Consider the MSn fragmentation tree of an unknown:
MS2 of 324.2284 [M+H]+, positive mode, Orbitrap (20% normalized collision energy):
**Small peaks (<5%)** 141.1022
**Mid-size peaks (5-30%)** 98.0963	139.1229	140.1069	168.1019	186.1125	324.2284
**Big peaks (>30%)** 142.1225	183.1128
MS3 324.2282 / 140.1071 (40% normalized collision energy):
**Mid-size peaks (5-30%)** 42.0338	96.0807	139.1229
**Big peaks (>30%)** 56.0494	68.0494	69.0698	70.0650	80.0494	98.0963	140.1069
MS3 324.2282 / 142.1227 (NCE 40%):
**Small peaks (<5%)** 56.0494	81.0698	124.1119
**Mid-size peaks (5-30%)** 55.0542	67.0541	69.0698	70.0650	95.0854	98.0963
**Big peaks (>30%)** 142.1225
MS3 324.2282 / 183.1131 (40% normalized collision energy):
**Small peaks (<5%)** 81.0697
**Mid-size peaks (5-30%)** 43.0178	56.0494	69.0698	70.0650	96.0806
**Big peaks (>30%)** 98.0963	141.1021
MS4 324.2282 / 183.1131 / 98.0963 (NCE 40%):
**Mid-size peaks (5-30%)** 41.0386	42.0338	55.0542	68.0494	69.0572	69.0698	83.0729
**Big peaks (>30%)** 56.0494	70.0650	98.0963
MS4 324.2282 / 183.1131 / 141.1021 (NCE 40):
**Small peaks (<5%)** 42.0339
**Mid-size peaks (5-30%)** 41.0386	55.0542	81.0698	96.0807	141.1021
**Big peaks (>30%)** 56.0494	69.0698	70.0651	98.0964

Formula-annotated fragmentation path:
C17H30N3O3+, minus C9H16N2O2 gives C8H14NO+
C17H30N3O3+, minus C9H14N2O2 gives C8H16NO+
C17H30N3O3+, minus C8H15NO gives C9H15N2O2+, minus C3H3NO2 gives C6H12N+
C17H30N3O3+, minus C8H15NO gives C9H15N2O2+, minus C2H2O gives C7H13N2O+
formula	C17H29N3O3
smiles	CC(=O)N1CCC(NC(=O)N2CCC(C3CCOC3)C2)C(C)C1
